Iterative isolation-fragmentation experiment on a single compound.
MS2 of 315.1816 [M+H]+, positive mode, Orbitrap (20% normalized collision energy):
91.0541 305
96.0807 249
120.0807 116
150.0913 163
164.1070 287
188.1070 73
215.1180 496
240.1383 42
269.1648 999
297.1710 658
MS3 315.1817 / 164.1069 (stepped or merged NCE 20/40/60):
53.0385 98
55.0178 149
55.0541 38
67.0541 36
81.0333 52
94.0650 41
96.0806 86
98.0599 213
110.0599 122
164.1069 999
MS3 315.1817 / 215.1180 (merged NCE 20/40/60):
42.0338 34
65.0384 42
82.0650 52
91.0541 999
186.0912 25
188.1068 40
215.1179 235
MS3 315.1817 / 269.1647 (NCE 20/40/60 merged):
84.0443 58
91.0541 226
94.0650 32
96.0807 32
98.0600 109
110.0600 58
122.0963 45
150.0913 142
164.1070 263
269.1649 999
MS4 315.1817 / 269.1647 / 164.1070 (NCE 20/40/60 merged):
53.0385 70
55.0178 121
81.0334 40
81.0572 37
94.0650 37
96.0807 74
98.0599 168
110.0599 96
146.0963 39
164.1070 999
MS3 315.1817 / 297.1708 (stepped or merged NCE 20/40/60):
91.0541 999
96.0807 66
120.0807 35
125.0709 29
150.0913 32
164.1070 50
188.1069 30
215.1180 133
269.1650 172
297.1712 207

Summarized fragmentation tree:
C17H23N4O2+, minus C7H9N3O gives C10H14NO+
C17H23N4O2+, minus H2N2O gives C17H21N2O+, minus C7H7N gives C10H14NO+
C17H23N4O2+, minus H2O gives C17H21N4O+
- MolecularFormula: C17H22N4O2
- What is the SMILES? C(C1CC(=O)N(Cc2ccccc2)C1)n1cc(C(C)(C)O)nn1
